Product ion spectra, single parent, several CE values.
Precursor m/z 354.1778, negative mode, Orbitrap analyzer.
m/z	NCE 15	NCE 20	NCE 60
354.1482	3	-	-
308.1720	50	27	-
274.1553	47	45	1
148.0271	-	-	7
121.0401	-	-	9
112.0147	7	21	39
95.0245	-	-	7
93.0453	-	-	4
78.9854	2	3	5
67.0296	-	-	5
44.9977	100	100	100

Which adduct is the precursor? [M+HCOO]-. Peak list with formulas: 308.1720 C14H22N5O3-, 112.0147 C3H2N3O2-. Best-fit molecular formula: C14H23N5O3. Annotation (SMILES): CC(C)(CNC(=O)CCn1cc([N+](=O)[O-])cn1)N1CCCC1.
